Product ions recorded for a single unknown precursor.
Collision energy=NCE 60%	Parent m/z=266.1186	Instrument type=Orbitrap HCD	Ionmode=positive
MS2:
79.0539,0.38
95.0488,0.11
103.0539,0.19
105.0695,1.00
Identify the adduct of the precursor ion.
[M+H-H2O]+
Monoisotopic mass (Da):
283.1220
Neutral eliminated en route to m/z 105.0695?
C6H8FNO3
What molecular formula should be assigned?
C14H18FNO4
Canonical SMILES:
CC(C)(C)OC(=O)NC(CC(=O)O)c1ccc(F)cc1
